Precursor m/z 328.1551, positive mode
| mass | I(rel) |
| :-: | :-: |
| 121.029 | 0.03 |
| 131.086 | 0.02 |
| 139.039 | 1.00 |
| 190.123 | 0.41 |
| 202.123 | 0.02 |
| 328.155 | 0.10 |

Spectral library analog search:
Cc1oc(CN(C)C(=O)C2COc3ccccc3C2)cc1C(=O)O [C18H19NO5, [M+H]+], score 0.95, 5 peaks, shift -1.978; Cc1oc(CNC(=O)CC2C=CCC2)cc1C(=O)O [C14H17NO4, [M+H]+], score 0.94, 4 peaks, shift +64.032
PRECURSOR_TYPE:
[M+H]+
Formula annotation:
C19H21NO4
Determine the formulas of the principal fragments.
190.123 C12H16NO+; 139.039 C7H7O3+; 121.029 C7H5O2+
How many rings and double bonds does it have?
10
SMILES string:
Cc1oc(CN(C)C(=O)Cc2ccc3c(c2)CCC3)cc1C(=O)O
Which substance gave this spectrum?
5-{[2-(2,3-dihydro-1H-inden-5-yl)-N-methylacetamido]methyl}-2-methylfuran-3-carboxylic acid
Instrument:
Bruker timsTOF Pro 2
Collision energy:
20 eV
Collision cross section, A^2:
185.2
